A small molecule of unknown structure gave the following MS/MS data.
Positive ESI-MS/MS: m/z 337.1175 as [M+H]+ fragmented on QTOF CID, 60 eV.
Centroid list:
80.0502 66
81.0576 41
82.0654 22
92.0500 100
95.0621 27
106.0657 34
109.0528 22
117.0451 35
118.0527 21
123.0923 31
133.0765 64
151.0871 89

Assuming [M+H]+, what neutral mass results? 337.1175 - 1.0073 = 336.1102 Da.
Mass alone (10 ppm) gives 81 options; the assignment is C14H16F4N2O3, error +1.5 ppm, RDBE 6.
Explaining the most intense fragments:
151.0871 C8H11N2O+, loss of C6H6F4O2
133.0765 C8H9N2+, loss of C6H8F4O3
117.0451 C7H5N2+, loss of C7H12F4O3
106.0657 C7H8N+, loss of C7H9F4NO3
81.0576 C5H7N+, loss of C9H10F4NO3
Structural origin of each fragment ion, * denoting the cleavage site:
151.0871 *N1CCOc2nc(C)ccc21
Output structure Cc1ccc2c(n1)OCCN2C(=O)CCOCC(F)(F)C(F)F, formula C14H16F4N2O3.
